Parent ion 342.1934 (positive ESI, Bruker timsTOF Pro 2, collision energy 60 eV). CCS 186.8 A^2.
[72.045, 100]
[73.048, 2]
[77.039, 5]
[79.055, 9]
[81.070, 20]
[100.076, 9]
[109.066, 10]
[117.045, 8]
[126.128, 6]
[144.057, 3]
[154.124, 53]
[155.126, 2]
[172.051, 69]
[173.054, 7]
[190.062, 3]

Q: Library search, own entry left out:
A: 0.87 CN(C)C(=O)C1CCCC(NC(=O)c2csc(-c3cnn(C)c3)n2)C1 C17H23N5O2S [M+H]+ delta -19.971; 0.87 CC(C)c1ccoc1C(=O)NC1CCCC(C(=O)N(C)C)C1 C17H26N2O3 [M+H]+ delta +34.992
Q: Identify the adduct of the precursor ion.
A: [M+H]+
Q: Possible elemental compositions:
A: C16H28N3O3P (-2.1 ppm), C9H25FN9O2P (+2.5 ppm), C18H23N5O2 (+2.8 ppm), C10H27N7O4S (+4.7 ppm), C11H28FN7S2 (+8.7 ppm); 32 CHNOPSFCl formulas within 10 ppm
Q: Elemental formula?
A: C18H23N5O2
Q: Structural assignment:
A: CN(C)C(=O)C1CCCC(NC(=O)c2ncn(-c3ccccc3)n2)C1
